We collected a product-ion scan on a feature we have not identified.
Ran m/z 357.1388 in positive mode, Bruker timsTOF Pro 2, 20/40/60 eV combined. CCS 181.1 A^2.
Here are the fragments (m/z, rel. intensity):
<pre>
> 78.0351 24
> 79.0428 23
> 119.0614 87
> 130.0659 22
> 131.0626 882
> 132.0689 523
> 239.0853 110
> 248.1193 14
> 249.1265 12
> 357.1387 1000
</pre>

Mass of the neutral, [M+H]+ basis: 357.1388 - 1.0073 = 356.1315 Da
Of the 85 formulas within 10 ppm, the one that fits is C18H20N4O2S (+2.3 ppm, RDBE 11).
Proposed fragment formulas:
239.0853 C11H15N2O2S+, loss of C7H6N2
132.0689 C8H8N2+, loss of C10H13N2O2S
119.0614 C7H7N2+, loss of C11H14N2O2S
Cleavage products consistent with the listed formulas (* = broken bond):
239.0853 *CN1CCc2ccc(S(=O)(=O)N(C)C)cc21
132.0689 *Cc1cnc2ccccn12
119.0614 *c1cnc2ccccn12
In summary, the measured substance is CN(C)S(=O)(=O)c1ccc2c(c1)N(Cc1cnc3ccccn13)CC2, of composition C18H20N4O2S.
